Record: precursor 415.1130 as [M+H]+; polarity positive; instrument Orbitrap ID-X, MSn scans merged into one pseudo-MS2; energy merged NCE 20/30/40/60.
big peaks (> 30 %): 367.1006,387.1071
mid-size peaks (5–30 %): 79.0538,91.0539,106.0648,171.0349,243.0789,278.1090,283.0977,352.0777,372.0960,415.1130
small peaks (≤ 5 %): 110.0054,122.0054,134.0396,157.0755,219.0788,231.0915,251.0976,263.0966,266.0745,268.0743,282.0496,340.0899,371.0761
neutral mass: 414.1063
candidate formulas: C10H24F2N4O7S2 (+0.7 ppm), C22H15FN6S (-1.4 ppm), C19H21F2O6P (+3.2 ppm); 117 CHNOPSFCl formulas within 5 ppm
formula: C22H15FN6S
fragments: 243.0789 C11H8FN6+; 171.0349 C10H4FN2+; 91.0539 C7H7+; 79.0538 C6H7+
smiles: Cc1ccc(-n2nnnc2-c2cnc(-c3cccs3)nc2-c2ccccc2F)cc1
